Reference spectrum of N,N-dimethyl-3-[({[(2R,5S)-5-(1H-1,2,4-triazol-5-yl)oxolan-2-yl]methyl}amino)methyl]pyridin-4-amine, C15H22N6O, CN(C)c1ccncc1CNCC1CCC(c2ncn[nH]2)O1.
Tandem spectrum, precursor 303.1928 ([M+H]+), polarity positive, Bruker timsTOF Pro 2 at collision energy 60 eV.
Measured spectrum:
65.040 <12> [C5H5+]
80.050 <6> [C5H6N+]
92.050 <55> [C6H6N+]
94.066 <10> [C6H8N+]
106.066 <3> [C7H8N+]
107.061 <10> [C6H7N2+]
107.074 <2>
108.069 <4> [C6H8N2+]
108.081 <16>
117.058 <2> [C8H7N+]
118.066 <3> [C8H8N+]
119.061 <44> [C7H7N2+]
123.092 <13> [C7H11N2+]
133.077 <7> [C8H9N2+]
134.072 <2> [C7H8N3+]
135.092 <100> [C8H11N2+]
CCS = 168.2
